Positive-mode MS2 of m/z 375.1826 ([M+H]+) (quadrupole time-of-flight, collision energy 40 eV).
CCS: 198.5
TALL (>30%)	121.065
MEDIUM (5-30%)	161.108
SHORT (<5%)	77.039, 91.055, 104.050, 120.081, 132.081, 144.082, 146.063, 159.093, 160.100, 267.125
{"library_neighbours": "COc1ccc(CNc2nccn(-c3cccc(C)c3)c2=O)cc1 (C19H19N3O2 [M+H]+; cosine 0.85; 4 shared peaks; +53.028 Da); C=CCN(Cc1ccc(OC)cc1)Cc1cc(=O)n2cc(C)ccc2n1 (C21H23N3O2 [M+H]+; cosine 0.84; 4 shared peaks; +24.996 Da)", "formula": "C22H22N4O2", "fragments": "161.108 C10H13N2+, 160.100 C10H12N2+, 121.065 C8H9O+", "diagnostic_ions": "121.065 = methoxybenzyl; 91.055 = benzyl/tropylium", "smiles": "COc1ccc(Cc2nc(C#N)c(N3CCN(c4ccccc4)CC3)o2)cc1"}
